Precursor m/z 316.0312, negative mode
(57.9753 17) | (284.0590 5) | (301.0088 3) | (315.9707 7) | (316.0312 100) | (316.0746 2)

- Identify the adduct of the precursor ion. [M-H]-
- Exact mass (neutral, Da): 317.0390
- Formula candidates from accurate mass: C13H5F6N3 (-0.9 ppm), C15H12ClN3OS (-1.5 ppm), C10H12ClF4N3S (+2.6 ppm), C10H9F2N5O3S (-3.0 ppm); 33 CHNOPSFCl formulas within 5 ppm
- From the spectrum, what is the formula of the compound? C15H12ClN3OS
- Calculate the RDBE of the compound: 11
- Tentative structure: c1ccccc1-n1c(-c2cc(Cl)ccc2OC)n[nH]c1=S
- Which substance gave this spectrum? 5-(5-chloro-2-methoxyphenyl)-4-phenyl-2,4-dihydro-3H-1,2,4-triazole-3-thione
- Instrument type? Orbitrap ID-X
- Energy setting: NCE 20
